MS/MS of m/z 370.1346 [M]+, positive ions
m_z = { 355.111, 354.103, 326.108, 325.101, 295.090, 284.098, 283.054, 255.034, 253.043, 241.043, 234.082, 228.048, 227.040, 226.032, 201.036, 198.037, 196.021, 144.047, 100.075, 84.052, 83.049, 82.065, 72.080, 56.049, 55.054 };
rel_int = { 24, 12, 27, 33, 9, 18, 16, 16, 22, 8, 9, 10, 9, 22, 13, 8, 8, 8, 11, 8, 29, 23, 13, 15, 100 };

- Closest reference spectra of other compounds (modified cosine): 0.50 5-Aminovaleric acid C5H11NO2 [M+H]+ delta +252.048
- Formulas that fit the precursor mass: C20H22N2O3S (+0.1 ppm), C15H23ClN6OS (+2.4 ppm), C14H28Cl2N4OS (-2.5 ppm), C17H20F2N2O5 (+3.0 ppm), C10H23N6O7P (-3.9 ppm); 54 CHNOPSFCl formulas within 5 ppm
- What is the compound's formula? C20H22N2O3S
- Give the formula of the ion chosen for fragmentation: C20H22N2O3S+
- For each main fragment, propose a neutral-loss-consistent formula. 355.111 C19H19N2O3S+, 326.108 C18H18N2O2S+, 325.101 C18H17N2O2S+, 253.043 C14H9N2OS+, 226.032 C13H8NOS+, 83.049 C5H7O+, 82.065 C5H8N+, 55.054 C4H7+
- Which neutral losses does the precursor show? CH3 (a methyl radical) to 355.111
- Substructure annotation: alcohol; methoxy; nitrile; benzene ring; piperidine; thiophene
- Compound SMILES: COc1ccc(C(C#N)=Cc2ccc(N3CCC(O)CC3)s2)cc1OC
- MS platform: Orbitrap ID-X
- Collision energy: NCE 60%
